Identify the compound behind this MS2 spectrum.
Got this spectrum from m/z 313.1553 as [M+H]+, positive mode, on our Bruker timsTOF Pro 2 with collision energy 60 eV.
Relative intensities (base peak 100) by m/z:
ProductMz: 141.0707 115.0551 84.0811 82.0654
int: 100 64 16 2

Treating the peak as [M+H]+ leaves a neutral of 313.1553 - 1.0073 = 312.1480 Da.
Formula: C18H20N2O3, +2.0 ppm, RDBE 10 (one of 37 candidates at 10 ppm).
Top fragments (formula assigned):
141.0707 C11H9+, loss of C7H12N2O3
84.0811 C5H10N+, loss of C13H11NO3
Hence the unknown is CC1(C(=O)O)CCN(C(=O)NCc2ccc3ccccc3c2)C1, corresponding to C18H20N2O3.
